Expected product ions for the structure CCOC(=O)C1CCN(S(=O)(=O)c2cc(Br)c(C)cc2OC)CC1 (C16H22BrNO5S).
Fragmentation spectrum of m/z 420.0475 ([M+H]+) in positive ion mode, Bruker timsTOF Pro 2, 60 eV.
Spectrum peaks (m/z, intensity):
<peaks>
168.9659   1.00
90.0467   0.83
92.0624   0.80
91.0543   0.63
82.0654   0.38
89.0390   0.33
108.0572   0.28
</peaks>
Ion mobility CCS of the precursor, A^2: 184.3
